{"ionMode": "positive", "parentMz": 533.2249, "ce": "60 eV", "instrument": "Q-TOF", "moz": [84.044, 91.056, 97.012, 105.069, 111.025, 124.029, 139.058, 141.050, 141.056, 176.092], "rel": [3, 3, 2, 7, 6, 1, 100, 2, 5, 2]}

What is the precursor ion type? [2M+H]+
Annotated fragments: 139.058 C8H11S+, 111.025 C6H7S+, 84.044 C4H6NO+
Peak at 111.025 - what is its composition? C6H7S+
Neutral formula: C13H18N2O2S
Canonical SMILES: s1c(C)cc(C(C)NC(=O)C2CNC(=O)C2)c1C
